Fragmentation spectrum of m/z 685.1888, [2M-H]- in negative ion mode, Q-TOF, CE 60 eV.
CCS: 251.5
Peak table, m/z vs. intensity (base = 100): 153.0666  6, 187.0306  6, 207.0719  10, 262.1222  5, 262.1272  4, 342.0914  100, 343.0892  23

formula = C19H18ClNO3
rdbe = 11
